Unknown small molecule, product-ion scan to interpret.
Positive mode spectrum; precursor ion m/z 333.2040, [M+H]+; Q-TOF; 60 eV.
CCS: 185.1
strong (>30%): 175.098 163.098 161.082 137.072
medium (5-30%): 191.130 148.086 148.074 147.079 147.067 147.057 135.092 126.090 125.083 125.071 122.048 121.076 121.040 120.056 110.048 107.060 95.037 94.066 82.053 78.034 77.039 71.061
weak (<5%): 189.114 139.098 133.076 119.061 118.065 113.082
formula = C16H24N6O2
groups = alcohol; methoxy; aniline nitrogen; pyridine
smiles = COc1cccnc1NCC1CC(c2nnc(N(C)C)[nH]2)CC1O
